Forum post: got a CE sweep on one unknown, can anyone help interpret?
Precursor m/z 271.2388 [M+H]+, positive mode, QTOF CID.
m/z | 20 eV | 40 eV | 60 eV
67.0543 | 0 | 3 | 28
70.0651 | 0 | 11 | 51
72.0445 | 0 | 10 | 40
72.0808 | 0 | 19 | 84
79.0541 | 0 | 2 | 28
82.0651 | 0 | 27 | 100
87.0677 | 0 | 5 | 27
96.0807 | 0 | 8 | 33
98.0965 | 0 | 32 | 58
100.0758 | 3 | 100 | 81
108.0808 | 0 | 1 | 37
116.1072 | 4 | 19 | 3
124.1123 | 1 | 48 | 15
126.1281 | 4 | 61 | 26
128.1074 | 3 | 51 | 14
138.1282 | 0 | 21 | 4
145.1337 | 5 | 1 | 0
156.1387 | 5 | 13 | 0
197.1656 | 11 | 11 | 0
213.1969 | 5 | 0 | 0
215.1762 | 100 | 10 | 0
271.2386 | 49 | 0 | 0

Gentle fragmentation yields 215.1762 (C11H23N2O2+) as the main ion, while stronger fragmentation makes 82.0651 (C5H8N+) the main ion.
Fragment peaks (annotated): 215.1762 C11H23N2O2+, 197.1656 C11H21N2O+, 156.1387 C9H18NO+, 138.1282 C9H16N+, 128.1074 C7H14NO+, 126.1281 C8H16N+, 124.1123 C8H14N+, 116.1072 C6H14NO+
Determine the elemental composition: C15H30N2O2
Q: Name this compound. N-ethyl-2,2-dimethyl-3-[(2,2,5,5-tetramethyloxolan-3-yl)amino]propanamide
What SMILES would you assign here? CCNC(=O)C(C)(C)CNC1CC(C)(C)OC1(C)C
